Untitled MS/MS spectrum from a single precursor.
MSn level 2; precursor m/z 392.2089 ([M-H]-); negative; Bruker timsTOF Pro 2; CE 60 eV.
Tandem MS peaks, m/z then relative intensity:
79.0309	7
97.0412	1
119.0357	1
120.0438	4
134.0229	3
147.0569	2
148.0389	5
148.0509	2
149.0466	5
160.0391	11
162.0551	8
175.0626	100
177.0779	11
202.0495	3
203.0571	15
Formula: C22H27N5O2
Smiles: CC(C)c1ccc2c(c1)C(NC(=O)CCc1nc3c(cnn3C)c(=O)[nH]1)CCC2
